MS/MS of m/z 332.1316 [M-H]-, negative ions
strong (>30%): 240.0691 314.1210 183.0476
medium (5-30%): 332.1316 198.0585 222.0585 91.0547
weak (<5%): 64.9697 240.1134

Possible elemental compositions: C19H16FN5 (-0.3 ppm), C13H24ClN5OS (-0.4 ppm), C12H26Cl2FN3O2 (+0.8 ppm), C8H21F2N7O3S (-1.8 ppm), C18H23NO3S (-3.0 ppm); 25 CHNOPSFCl formulas within 5 ppm
Formula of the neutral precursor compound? C18H23NO3S
MS2 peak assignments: 314.1210 C18H20NO2S-, 240.0691 C11H14NO3S-, 222.0585 C11H12NO2S-, 198.0585 C9H12NO2S-, 183.0476 C9H11O2S-
Suggested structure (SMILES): Cc1cc(C)c(S(=O)(=O)NCC(O)Cc2ccccc2)cc1C
Instrument: Orbitrap ID-X
Which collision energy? NCE 30%
